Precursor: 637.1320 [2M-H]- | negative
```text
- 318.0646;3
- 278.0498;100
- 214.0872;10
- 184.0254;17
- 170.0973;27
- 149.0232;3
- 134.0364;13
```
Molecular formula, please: C13H15F2NO4S
Ion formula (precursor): C26H29F4N2O8S2-
Label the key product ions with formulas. 134.0364 C8H6O2-
Suggested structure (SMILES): CC1(NS(=O)(=O)Cc2ccc(C(=O)O)cc2)CC(F)(F)C1
Which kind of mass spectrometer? Bruker timsTOF Pro 2
CE: 60 eV
Collision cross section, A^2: 225.6
